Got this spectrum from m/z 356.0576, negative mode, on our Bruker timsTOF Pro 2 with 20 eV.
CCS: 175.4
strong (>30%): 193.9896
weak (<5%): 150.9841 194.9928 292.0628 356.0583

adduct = [M-H]-
candidate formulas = C16H14F3NO3S (+0.6 ppm), C12H13F5N3O2P (-4.7 ppm), C11H12ClF4N5O2 (+9.3 ppm); 124 CHNOPSFCl formulas within 10 ppm
formula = C16H14F3NO3S
smiles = CC(CNC(=O)c1cscc1C(F)(F)F)(C(=O)O)c1ccccc1
